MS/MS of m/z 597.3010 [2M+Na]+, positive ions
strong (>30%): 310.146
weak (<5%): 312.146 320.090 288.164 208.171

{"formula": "C14H25NO3S", "smiles": "CS(=O)(=O)CC1(CC(=O)N2CCCCCCC2)CC1", "name": "1-(azocan-1-yl)-2-[1-(methanesulfonylmethyl)cyclopropyl]ethan-1-one", "instrument": "Bruker timsTOF Pro 2", "collision_energy": "40 eV", "ccs": "237.3"}
